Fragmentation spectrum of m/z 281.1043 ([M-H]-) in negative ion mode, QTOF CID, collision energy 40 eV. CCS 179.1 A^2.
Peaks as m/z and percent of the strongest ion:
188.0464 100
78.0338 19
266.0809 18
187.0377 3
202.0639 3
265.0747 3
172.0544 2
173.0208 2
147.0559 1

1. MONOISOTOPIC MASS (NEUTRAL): 282.1117
2. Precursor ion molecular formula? C15H13N4O2-
3. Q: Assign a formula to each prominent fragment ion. 266.0809 C14H10N4O2-; 188.0464 C9H6N3O2-; 78.0338 C5H4N-
4. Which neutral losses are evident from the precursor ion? CH3 (a methyl radical) to 266.0809
5. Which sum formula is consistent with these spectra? C15H14N4O2
6. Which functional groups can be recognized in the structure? amide; benzene ring; pyridine; imidazole
7. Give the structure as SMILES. Cn1c(=O)n(C)c2cc(NC(=O)c3cccnc3)ccc21
